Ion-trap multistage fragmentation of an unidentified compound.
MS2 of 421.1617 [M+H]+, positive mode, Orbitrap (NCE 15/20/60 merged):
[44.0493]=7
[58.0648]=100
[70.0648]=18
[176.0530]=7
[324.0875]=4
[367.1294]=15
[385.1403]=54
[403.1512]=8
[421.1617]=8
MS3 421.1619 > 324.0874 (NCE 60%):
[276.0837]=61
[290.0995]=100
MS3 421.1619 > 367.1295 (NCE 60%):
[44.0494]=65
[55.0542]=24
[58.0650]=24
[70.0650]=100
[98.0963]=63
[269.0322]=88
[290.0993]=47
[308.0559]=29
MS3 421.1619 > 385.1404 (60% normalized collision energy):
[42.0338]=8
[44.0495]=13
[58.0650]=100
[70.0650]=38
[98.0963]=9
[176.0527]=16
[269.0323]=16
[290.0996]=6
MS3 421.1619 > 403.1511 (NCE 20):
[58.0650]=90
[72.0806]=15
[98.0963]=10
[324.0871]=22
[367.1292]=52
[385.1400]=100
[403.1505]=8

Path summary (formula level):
C21H29N2O3S2+ -(C2H11NO3)-> C19H18NS2+
C21H29N2O3S2+ -(H6O3)-> C21H23N2S2+
C21H29N2O3S2+ -(H4O2)-> C21H25N2OS2+
C21H29N2O3S2+ -(H2O)-> C21H27N2O2S2+
1. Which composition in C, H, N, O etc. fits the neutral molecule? C21H28N2O3S2
2. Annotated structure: CN1CCC(O)(c2ccsc2C(=O)c2sccc2C2(O)CCN(C)CC2)CC1
